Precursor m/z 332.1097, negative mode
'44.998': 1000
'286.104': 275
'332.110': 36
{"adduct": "[M+HCOO]-", "neutral_mass": "287.1118", "formula": "C18H14BNO2", "fragments": "286.104 C18H13BNO2-", "rdbe": "13", "groups": "benzene ring; indole", "smiles": "n1(-c2ccc(B(O)O)cc2)c2ccccc2c2ccccc21", "instrument": "Orbitrap ID-X", "collision_energy": "NCE 15%"}
